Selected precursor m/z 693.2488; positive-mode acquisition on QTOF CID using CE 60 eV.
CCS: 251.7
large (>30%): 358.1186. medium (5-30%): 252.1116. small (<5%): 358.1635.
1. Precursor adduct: [2M+Na]+
2. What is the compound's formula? C16H21N3O3S
